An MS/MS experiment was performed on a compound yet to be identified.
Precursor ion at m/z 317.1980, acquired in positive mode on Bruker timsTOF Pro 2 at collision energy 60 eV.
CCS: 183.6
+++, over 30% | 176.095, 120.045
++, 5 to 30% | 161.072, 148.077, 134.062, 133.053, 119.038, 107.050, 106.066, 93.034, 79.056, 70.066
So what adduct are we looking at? [M+H]+
Identify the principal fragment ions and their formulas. 176.095 C10H12N2O+; 148.077 C9H10NO+; 120.045 C7H6NO+; 106.066 C7H8N+; 93.034 C6H5O+
Single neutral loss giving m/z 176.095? C7H13N2O
From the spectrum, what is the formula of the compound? C17H24N4O2
Calculate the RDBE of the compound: 8
What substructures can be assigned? phenol, tertiary amine, aniline nitrogen, benzene ring, piperazine
Tentative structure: CC(C)(C)c1nc(CN2CCN(c3ccccc3O)CC2)no1
